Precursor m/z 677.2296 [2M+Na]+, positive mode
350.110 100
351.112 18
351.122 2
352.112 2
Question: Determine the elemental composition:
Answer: C15H16F3N3O2
Question: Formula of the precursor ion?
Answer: C30H32F6N6NaO4+
Question: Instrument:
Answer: Bruker timsTOF Pro 2
Question: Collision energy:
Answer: stepped 20/40/60 eV
Question: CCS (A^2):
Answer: 246.8
